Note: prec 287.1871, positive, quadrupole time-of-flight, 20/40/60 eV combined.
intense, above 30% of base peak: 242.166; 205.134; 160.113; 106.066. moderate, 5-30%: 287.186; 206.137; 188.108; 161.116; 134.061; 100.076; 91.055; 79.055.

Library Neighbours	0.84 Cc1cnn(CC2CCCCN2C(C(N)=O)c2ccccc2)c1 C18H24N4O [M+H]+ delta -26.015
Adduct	[M+H]+
Formula	C16H22N4O
Fragments	242.166 C15H20N3+; 205.134 C12H17N2O+; 188.108 C12H14NO+; 160.113 C11H14N+; 134.061 C8H8NO+; 106.066 C7H8N+; 91.055 C7H7+; 79.055 C6H7+
Smiles	Cc1cnn(C(C)C(C)NC(C(N)=O)c2ccccc2)c1
